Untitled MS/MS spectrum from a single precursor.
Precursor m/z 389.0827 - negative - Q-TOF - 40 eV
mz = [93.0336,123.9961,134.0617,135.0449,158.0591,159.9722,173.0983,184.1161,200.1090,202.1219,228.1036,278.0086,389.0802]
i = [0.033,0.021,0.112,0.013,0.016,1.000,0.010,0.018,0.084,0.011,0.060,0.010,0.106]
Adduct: [M-H]-
Formula: C20H20Cl2N2O2
Smiles: Cc1ccc(C(=O)N2CCC(C(=O)Nc3ccc(Cl)c(Cl)c3)CC2)cc1
